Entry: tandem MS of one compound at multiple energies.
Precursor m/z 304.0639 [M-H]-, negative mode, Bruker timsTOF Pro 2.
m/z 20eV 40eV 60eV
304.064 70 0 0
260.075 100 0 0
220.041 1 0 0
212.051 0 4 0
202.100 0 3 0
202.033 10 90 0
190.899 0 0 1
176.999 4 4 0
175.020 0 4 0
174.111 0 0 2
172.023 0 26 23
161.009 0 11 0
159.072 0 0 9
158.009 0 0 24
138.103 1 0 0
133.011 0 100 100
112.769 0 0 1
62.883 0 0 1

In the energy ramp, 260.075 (C14H14NO2S-) starts as the base peak and 133.011 (C8H5S-) ends as it.
Question: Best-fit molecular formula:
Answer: C15H15NO4S
Question: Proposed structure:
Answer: O=C(O)CC1COCCN1C(=O)c1ccc2sccc2c1
